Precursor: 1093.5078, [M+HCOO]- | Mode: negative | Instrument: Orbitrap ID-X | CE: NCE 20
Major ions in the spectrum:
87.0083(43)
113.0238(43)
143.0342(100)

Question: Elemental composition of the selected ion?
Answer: C51H81O25-
Question: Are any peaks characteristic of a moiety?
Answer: 113.0238 = hexuronic-acid or hexose ring fragment
Question: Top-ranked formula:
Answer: C50H80O23
Question: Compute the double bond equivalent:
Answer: 11
Question: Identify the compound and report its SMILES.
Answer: C1CC(C)COC12OC1CC3C4CCC5CC(OC6OC(CO)C(OC7OC(CO)C(O)C(OC8OCC(O)C(O)C8O)C7OC7OC(CO)C(O)C(O)C7O)C(O)C6O)CCC5(C)C4CC(=O)C3(C)C1C2C
Question: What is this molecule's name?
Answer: Terrestrosin D
